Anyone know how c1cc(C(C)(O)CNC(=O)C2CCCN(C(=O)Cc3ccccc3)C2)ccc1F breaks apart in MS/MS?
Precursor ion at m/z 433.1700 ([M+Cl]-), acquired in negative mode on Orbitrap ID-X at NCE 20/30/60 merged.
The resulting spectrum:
mz[89.0242] = 100; mz[154.0736] = 5; mz[183.1145] = 23; mz[201.0788] = 4; mz[210.1365] = 6; mz[279.1521] = 21; mz[297.9808] = 6; mz[397.1940] = 19; mz[433.1692] = 25
